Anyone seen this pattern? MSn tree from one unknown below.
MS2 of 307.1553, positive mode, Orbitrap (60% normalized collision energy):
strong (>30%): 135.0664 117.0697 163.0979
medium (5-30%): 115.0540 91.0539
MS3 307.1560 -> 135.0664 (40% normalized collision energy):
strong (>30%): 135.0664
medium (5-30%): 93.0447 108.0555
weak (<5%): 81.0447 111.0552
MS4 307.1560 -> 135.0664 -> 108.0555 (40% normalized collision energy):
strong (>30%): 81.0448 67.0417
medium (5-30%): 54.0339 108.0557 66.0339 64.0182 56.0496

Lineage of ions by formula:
C18H19N4O+ -(C12H12O)-> C6H7N4+ -(CHN)-> C5H6N3+
{"adduct": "[M+H]+", "formula": "C18H18N4O", "smiles": "CCn1c(NC(=O)C2Cc3ccccc3C2)nc2cccnc21"}
